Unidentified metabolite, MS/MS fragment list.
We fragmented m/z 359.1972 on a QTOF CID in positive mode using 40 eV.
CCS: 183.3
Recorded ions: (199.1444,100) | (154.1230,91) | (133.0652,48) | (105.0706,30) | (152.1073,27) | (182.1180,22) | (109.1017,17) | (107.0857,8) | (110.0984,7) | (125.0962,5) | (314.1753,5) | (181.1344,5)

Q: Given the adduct [M+H]+, what is the neutral mass? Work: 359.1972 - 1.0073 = 358.1899 Da.
Exam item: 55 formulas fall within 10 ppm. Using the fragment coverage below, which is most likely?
C13H26N8O2S -0.1 ppm, 98%
C20H26N2O4 +1.9 ppm, 98%
C15H27ClN6O2 +4.2 ppm, 98%
C14H27N6O3P +4.7 ppm, 98%
Candidate C20H26N2O4 preferred (+1.9 ppm, RDBE 9); candidates such as C13H26N8O2S achieve the same coverage only with more heteroatom kinds.
Going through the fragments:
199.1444 C10H19N2O2+, loss of C10H8O2
182.1180 C10H16NO2+, loss of C10H11NO2
154.1230 C9H16NO+, loss of C11H11NO3
152.1073 C9H14NO+, loss of C11H13NO3
133.0652 C9H9O+, loss of C11H18N2O3
110.0984 C7H12N+, loss of C13H15NO4
109.1017 C8H13+, loss of C12H14N2O4
107.0857 C8H11+, loss of C12H16N2O4
105.0706 C8H9+, loss of C12H18N2O4
Cleavage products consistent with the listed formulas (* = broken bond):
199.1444 *N1CCC(C2CCC(C(N)=O)O2)CC1
154.1230 *C1CCC(C2CCN(*)CC2)O1
152.1073 *C1CCC(C2CCN(*)CC2)O1
133.0652 *Cc1ccc2c(c1)COC2
Hit: (2R,5S)-5-{1-[2-(1,3-dihydro-2-benzofuran-5-yl)acetyl]piperidin-4-yl}oxolane-2-carboxamide, C20H26N2O4, NC(=O)C1CCC(C2CCN(C(=O)Cc3ccc4c(c3)COC4)CC2)O1
Remember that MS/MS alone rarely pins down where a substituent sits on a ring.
